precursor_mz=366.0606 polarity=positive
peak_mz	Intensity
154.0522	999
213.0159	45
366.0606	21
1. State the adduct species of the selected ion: [M+H]+
2. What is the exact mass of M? 365.0537
3. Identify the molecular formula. C10H13FN5O7P
4. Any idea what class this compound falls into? Purine ribonucleotides
5. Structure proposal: Nc1nc(F)nc2c1ncn2C1OC(COP(=O)(O)O)C(O)C1O
6. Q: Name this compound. fludarabine phosphate
7. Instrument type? Orbitrap ID-X
8. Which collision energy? 15% (normalized)
